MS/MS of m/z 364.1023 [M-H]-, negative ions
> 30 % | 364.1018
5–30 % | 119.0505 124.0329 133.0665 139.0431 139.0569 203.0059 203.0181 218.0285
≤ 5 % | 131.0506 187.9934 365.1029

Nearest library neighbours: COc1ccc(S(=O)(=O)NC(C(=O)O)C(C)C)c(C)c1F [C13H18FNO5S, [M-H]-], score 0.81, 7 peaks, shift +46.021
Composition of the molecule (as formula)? C18H20FNO4S
How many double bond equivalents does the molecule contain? 9
Annotation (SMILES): COc1ccc(S(=O)(=O)NCC2CCOc3ccccc32)c(C)c1F
Which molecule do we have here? N-[(3,4-dihydro-2H-1-benzopyran-4-yl)methyl]-3-fluoro-4-methoxy-2-methylbenzene-1-sulfonamide
Instrument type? Bruker timsTOF Pro 2
CE: 20/40/60 eV combined
Collision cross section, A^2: 194.2
